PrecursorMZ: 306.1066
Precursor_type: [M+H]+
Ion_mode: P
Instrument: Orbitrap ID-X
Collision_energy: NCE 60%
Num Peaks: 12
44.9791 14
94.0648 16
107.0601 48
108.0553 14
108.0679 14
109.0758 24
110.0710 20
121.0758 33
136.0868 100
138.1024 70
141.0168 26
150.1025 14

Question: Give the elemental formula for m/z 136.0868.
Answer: C7H10N3+
Question: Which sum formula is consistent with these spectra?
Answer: C15H16FN3OS
Question: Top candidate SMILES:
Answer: Cn1nc2c(c1NC(=O)CSc1ccc(F)cc1)CCC2
